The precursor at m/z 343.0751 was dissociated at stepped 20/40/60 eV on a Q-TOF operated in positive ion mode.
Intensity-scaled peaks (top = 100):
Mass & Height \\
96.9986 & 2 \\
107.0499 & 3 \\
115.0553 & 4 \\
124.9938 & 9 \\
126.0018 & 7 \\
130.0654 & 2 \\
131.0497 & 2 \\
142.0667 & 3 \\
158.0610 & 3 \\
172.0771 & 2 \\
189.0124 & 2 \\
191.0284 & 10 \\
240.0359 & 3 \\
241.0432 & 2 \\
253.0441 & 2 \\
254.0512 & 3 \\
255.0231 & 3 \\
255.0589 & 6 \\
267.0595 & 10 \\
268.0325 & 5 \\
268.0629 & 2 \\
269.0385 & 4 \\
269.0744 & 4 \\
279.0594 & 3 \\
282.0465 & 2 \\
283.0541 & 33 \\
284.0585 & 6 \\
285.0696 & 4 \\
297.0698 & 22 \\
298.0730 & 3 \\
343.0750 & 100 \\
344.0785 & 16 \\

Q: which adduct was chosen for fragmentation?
[M+H]+
Monoisotopic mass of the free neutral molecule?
342.0674
What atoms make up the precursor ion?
C17H15N2O4S+
Product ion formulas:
297.0698 C16H13N2O2S+; 285.0696 C15H13N2O2S+; 283.0541 C15H11N2O2S+; 269.0385 C14H9N2O2S+; 268.0325 C14H8N2O2S+; 267.0595 C15H11N2OS+; 255.0589 C14H11N2OS+; 191.0284 C9H7N2OS+
Which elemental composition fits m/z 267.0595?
C15H11N2OS+
Parent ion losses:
CH2O2 (formic acid (or H2O + CO)) to 297.0698; C2H4O2 (acetic acid) to 283.0541; C3H6O2 (C3H6O2 (methyl acetate or propionic acid)) to 269.0385
What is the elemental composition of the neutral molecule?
C17H14N2O4S
Structure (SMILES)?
CC(=Cc1ccc(OCC(=O)O)cc1)c1nc2sccc2c(=O)[nH]1
